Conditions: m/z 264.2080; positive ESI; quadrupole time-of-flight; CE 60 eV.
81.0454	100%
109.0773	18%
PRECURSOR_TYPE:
[M+H]+
Monoisotopic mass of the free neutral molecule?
263.1998
Identify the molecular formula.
C15H25N3O
Peak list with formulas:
109.0773 C6H9N2+; 81.0454 C4H5N2+
Can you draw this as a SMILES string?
CCn1nccc1CNCC1CCOC2(CCC2)C1
